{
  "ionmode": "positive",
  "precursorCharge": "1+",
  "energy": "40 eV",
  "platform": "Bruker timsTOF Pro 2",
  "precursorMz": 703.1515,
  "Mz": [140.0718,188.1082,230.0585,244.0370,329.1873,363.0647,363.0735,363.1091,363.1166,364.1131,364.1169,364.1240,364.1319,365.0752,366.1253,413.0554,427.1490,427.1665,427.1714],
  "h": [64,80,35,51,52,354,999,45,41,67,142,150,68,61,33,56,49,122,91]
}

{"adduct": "[2M+Na]+", "neutral_mass": "340.0808", "formula": "C16H12N4O5", "smiles": "O=C(COc1ccc([N+](=O)[O-])cc1)Nc1nonc1-c1ccccc1"}
